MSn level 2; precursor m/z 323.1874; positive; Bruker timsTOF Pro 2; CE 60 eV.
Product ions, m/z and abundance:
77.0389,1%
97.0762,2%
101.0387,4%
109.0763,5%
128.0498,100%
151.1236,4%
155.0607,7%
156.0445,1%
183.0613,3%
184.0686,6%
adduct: [M+H]+
formula: C19H22N4O
smiles: Cc1cc(C)n(CC(C)CNC(=O)c2ccc3ccccc3n2)n1
